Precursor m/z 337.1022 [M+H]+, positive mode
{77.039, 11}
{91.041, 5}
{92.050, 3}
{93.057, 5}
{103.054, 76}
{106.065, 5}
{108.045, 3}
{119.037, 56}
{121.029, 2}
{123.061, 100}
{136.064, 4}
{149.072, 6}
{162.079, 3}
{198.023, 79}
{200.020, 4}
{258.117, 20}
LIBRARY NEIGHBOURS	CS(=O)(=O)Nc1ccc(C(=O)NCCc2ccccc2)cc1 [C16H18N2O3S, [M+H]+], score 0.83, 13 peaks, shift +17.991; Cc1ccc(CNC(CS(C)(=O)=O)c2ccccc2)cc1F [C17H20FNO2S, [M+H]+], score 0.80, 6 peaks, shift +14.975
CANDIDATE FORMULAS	C16H17FN2O3S (+1.6 ppm), C11H24Cl2FN2O2P (+3.8 ppm), C13H15F3N2O5 (+4.8 ppm), C11H21ClF3N2O2P (-9.5 ppm); 93 CHNOPSFCl formulas within 10 ppm
FORMULA	C16H17FN2O3S
FRAGMENTS	198.023 C8H8NO3S+; 123.061 C8H8F+; 103.054 C8H7+
SMILES	CS(=O)(=O)Nc1ccc(C(=O)NCCc2ccccc2F)cc1
INSTRUMENT	Bruker timsTOF Pro 2
COLLISION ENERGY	40 eV
CCS	182.0
